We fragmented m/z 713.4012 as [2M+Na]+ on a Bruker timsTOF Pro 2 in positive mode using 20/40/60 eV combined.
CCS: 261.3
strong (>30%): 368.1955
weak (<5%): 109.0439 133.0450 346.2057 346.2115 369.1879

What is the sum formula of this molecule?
C19H27N3O3
Major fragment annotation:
368.1955 C19H27N3NaO3+
